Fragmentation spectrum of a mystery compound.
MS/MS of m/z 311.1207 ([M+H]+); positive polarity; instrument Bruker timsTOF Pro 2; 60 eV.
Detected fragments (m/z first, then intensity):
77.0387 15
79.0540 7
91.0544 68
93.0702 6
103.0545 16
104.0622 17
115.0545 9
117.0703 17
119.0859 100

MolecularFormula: C15H16F2N2O3. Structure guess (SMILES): Cc1ccc(C)c(CC(=O)Nc2c(OC(F)F)noc2C)c1.
